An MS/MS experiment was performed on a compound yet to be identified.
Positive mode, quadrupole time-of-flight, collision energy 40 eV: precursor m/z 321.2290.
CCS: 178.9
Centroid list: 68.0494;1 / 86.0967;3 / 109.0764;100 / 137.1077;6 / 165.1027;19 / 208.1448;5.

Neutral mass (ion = [M+H]+): 321.2290 - 1.0073 = 320.2217 Da.
Elemental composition C17H28N4O2 (+1.6 ppm, RDBE 6), picked from 14 formulas within 10 ppm.
Key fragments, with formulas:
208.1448 C11H18N3O+, loss of C6H11NO
165.1027 C9H13N2O+, loss of C8H16N2O
137.1077 C8H13N2+, loss of C9H16N2O2
109.0764 C6H9N2+, loss of C11H20N2O2
Identified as Cc1n[nH]c(C)c1CC(C)C(=O)NC(C)C(=O)NC1CCCC1 (molecular formula C17H28N4O2).
